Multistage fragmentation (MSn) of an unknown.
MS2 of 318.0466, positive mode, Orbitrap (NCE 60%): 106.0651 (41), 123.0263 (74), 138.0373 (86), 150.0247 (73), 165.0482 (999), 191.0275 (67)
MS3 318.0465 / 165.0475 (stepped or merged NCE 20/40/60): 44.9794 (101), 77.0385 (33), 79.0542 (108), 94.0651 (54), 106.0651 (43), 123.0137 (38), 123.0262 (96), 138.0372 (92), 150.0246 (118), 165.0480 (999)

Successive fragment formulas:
C15H13ClN3OS+, minus C7H4ClNO gives C8H9N2S+
Q: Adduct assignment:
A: [M+H]+
Q: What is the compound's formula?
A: C15H12ClN3OS
Q: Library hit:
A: N-(4-chlorophenyl)-N'-(4-methyl-1,3-benzothiazol-2-yl)urea
Q: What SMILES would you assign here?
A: Cc1cccc2sc(NC(=O)Nc3ccc(Cl)cc3)nc12
